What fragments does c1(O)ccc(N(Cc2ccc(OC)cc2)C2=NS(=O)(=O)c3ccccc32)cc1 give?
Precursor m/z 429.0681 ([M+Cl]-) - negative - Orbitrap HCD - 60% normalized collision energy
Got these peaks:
m/z 102.0343 : 0.13; 118.0291 : 0.02; 165.9958 : 0.15; 272.0250 : 1.00.
